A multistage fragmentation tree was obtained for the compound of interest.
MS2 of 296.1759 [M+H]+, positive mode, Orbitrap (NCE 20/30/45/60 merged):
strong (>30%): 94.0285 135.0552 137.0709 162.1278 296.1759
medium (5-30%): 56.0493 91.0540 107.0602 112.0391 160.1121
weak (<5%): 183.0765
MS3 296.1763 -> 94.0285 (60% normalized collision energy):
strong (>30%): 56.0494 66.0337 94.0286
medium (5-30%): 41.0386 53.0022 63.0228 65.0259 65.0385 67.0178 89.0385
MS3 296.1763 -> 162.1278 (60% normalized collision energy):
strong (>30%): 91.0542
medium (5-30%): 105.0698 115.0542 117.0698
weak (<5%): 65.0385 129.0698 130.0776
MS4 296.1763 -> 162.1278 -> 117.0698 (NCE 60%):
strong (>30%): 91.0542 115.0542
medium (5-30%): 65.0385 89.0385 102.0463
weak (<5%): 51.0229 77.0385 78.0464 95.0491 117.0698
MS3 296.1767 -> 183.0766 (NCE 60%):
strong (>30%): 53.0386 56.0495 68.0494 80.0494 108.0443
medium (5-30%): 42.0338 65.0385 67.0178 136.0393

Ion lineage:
C18H22N3O+ -(C13H18N2)-> C5H4NO+
C18H22N3O+ -(C7H6N2O)-> C11H16N+ -(C2H7N)-> C9H9+
FORMULA	C18H21N3O
SMILES	Cc1ncc(C(=O)N2CCC(Cc3ccccc3)C2)c(C)n1
